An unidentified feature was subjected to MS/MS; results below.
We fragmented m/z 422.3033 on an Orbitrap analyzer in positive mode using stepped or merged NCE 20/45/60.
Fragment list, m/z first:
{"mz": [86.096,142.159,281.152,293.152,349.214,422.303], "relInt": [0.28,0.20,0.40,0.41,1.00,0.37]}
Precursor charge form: [M+H]+. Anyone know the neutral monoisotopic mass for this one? 421.2954. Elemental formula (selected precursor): C24H36N7+. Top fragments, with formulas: 349.214 C20H25N6+; 293.152 C16H17N6+; 281.152 C15H17N6+; 142.159 C9H20N+; 86.096 C5H12N+. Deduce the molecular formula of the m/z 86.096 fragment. C5H12N+. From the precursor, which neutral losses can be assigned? C4H11N (diethylamine) to 349.214. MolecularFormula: C24H35N7. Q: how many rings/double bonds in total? 11. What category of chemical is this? Quinolines and derivatives / Aminoquinolines and derivatives. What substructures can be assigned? tertiary amine; aniline nitrogen; benzene ring; pyridine; pyrimidine. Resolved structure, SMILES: CCN(CC)CCCC(C)Nc1nc(C)cc(Nc2ccc3nc(C)cc(N)c3c2)n1.
